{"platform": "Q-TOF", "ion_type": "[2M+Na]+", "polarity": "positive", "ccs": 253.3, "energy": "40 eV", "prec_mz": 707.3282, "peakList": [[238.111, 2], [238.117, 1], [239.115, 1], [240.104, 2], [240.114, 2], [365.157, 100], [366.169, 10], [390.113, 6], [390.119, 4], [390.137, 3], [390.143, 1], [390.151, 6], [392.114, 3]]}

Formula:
C18H22N4O3
Unsaturation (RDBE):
10
Functional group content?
amide, benzene ring, piperidine
Inferred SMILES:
CCCC(=O)N1CCCC(c2nc(-c3ccc(C(N)=O)cc3)no2)C1
